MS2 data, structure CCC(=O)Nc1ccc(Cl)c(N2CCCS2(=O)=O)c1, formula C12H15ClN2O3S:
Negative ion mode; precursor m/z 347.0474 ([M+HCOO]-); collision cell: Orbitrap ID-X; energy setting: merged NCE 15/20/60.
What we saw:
- major, above 30% of base peak: 209.048 [C10H10ClN2O-]; 301.042 [C12H14ClN2O3S-]
- moderate, 5-30%: 44.998; 153.022 [C7H6ClN2-]
- minor, below 5%: 63.962 [O2S-]
